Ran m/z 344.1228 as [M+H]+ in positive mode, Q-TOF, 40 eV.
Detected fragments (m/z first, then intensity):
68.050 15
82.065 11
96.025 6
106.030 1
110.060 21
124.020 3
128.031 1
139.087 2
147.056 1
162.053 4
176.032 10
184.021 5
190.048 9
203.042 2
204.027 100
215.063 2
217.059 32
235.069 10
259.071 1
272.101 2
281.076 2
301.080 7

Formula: C15H16F3N3O3
Smiles: Cc1noc(C)c1CN(C)C(=O)c1cccnc1OCC(F)(F)F
